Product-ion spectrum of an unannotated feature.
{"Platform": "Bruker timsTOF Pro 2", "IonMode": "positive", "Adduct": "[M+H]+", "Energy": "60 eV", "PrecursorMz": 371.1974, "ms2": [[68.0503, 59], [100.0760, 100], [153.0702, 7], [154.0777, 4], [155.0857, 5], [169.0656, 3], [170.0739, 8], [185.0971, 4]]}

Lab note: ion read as [M+H]+, so M = 371.1974 - 1.0073 = 370.1901 Da.
Formula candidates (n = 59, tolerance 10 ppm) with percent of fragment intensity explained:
C21H26N2O4 +2.3 ppm, 100%
C11H24F2N8O4 +3.4 ppm, 98%
C19H23FN6O -4.4 ppm, 100%
Rather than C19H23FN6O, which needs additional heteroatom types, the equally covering C21H26N2O4 is selected (+2.3 ppm, RDBE 10).
Subformula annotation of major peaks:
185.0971 C13H13O+, loss of C8H14N2O3
170.0739 C12H10O+, loss of C9H17N2O3
155.0857 C12H11+, loss of C9H16N2O4
154.0777 C12H10+, loss of C9H17N2O4
153.0702 C12H9+, loss of C9H18N2O4
100.0760 C5H10NO+, loss of C16H17NO3
68.0503 C4H6N+, loss of C17H21NO4
Structural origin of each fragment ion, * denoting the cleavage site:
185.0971 *CCc1c(OC)ccc2ccccc12
170.0739 *Cc1c(OC)ccc2ccccc12
155.0857 *CCc1c(*)ccc2ccccc12
154.0777 *CCc1c(*)ccc2ccccc12
Formula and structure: C21H26N2O4; COc1ccc2ccccc2c1CCNC(=O)C1CC(OC)CN1C(C)=O
